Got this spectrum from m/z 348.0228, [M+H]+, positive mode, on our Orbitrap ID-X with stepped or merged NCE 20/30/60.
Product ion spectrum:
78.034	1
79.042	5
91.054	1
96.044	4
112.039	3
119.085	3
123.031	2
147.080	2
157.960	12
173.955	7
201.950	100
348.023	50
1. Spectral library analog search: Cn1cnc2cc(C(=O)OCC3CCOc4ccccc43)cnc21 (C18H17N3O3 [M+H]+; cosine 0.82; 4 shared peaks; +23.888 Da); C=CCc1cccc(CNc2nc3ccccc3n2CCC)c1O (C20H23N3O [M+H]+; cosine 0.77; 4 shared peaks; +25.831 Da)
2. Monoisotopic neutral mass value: 347.0157
3. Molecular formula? C16H14BrNO3
4. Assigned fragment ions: 201.950 C6H5BrNO2+, 173.955 C5H5BrNO+, 157.960 C5H5BrN+, 96.044 C5H6NO+, 79.042 C5H5N+
5. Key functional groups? ester; ketone; benzene ring; pyridine; aryl bromide
6. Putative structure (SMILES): Cc1ccc(C(=O)C(C)OC(=O)c2ccc(Br)cn2)cc1
